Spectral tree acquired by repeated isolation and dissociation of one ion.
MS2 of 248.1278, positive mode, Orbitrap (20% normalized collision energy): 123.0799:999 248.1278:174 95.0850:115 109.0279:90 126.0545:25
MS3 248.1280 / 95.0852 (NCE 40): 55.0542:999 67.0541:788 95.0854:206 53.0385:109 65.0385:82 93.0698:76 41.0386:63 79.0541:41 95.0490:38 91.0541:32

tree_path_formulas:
C14H18NO3+, minus C7H7NO3 gives C7H11+
Adduct	[M+H-H2O]+
Formula	C14H19NO4
Smiles	Cc1occc1C(=O)NC1CCCCCC1C(=O)O
